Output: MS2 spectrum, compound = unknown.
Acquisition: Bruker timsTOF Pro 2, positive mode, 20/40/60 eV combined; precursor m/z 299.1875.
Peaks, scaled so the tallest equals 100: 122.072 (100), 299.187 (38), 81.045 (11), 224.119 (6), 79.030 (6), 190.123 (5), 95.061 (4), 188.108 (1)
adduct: [M+H]+
formula: C17H22N4O
smiles: CN(CC1OCCN(C)C1c1ccccc1)c1cnccn1
